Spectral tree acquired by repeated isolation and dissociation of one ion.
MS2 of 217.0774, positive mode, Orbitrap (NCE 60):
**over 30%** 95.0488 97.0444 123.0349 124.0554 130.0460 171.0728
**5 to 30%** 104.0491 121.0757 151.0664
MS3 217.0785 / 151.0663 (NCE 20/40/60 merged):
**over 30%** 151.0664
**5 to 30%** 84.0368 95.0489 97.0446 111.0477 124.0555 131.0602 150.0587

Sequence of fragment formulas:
C9H11F2N2O2+, minus CH3FO2 gives C8H8FN2+
How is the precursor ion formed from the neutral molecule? [M+H]+
Formula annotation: C9H10F2N2O2
2D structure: O=C(O)Cn1nc(C(F)F)c2c1CCC2
